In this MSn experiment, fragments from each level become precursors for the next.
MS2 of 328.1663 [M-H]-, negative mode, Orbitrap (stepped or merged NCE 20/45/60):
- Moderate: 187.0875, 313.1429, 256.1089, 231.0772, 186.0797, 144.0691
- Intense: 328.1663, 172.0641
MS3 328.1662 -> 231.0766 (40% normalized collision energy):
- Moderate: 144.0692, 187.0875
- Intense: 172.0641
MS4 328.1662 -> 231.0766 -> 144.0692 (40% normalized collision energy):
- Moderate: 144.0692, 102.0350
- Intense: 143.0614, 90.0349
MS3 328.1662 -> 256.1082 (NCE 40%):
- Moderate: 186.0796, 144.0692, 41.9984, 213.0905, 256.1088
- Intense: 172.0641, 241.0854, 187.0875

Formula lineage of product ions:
C18H22N3O3- -(C4H8O)-> C14H14N3O2-
Formula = C18H23N3O3
Smiles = COc1cccc(-c2nc(C(=O)N3CCOCC3(C)C)c(C)[nH]2)c1
